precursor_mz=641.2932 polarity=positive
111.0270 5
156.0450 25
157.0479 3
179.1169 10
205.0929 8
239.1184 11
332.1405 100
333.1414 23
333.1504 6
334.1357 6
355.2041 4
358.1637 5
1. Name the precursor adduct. [2M+Na]+
2. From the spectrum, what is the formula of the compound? C15H23N3O2S
3. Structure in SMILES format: N(C(=O)CNC(=O)NCc1ccc(C)s1)C1CCCCC1
4. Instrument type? Bruker timsTOF Pro 2
5. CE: 60 eV
6. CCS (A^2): 257.0
